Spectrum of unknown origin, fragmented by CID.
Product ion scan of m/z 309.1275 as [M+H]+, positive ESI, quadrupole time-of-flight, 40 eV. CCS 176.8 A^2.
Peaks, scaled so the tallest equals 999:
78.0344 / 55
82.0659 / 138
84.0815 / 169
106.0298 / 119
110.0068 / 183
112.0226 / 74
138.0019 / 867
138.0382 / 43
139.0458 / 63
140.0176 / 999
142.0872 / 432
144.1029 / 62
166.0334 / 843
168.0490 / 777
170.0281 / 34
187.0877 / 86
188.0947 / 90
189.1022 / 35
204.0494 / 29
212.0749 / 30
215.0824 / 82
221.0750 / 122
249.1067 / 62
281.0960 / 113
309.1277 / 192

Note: [M+H]+ assumed; M = 309.1275 - 1.0073 = 308.1202 Da.
Candidates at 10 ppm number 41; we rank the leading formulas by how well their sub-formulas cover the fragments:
C8H17FN8O2S +7.5 ppm, 100%
C15H20N2O3S +2.5 ppm, 98%
C9H21N6O2PS +5.8 ppm, 98%
C10H18F2N6OS -9.3 ppm, 82%
Fragment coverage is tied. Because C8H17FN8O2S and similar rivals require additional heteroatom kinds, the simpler C15H20N2O3S is chosen (+2.5 ppm; RDBE 7).
Diagnostic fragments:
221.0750 C11H13N2OS+, loss of C4H8O2
168.0490 C8H10NOS+, loss of C7H11NO2
166.0334 C8H8NOS+, loss of C7H13NO2
142.0872 C7H12NO2+, loss of C8H9NOS
140.0176 C6H6NOS+, loss of C9H15NO2
138.0019 C6H4NOS+, loss of C9H17NO2
110.0068 C5H4NS+, loss of C10H17NO3
84.0815 C5H10N+, loss of C10H11NO3S; tetrahydropyridinium (piperidine type)
82.0659 C5H8N+, loss of C10H13NO3S
Interpreted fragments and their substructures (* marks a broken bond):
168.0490 *C(=O)c1ccc(SCC)nc1
166.0334 *C(=O)c1ccc(SCC)nc1
142.0872 *N1CCCCC1C(=O)OC
140.0176 *Sc1ccc(C(*)=O)cn1
Compound: CCSc1ccc(C(=O)N2CCCCC2C(=O)OC)cn1; Formula: C15H20N2O3S
